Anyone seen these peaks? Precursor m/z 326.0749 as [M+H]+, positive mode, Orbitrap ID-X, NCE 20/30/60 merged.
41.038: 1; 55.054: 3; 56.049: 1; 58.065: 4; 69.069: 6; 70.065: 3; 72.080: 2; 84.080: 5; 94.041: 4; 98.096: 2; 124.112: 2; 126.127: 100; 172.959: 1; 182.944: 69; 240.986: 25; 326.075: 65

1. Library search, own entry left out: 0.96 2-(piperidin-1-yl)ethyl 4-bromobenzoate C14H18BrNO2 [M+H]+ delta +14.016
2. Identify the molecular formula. C15H20BrNO2
3. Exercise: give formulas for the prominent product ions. 240.986 C10H10BrO2+, 182.944 C7H4BrO+, 126.127 C8H16N+
4. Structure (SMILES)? CC(CN1CCCCC1)OC(=O)c1ccccc1Br
5. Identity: 1-(piperidin-1-yl)propan-2-yl 2-bromobenzoate
